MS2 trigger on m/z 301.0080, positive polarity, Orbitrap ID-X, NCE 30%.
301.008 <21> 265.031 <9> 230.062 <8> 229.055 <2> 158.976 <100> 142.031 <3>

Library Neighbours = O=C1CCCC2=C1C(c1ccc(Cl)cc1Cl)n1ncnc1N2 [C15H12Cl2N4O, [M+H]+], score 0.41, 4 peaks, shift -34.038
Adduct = [M+H]+
Candidate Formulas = C11H10Cl2N4S (+1.3 ppm), C9H12Cl2FN2O2P (+3.3 ppm), C9H9ClN6S2 (-3.8 ppm); 36 CHNOPSFCl formulas within 5 ppm
Formula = C11H10Cl2N4S
Groups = thioether; benzene ring; pyrimidine; aryl chloride
Smiles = c1(N)cc(N)nc(SCc2ccc(Cl)c(Cl)c2)n1
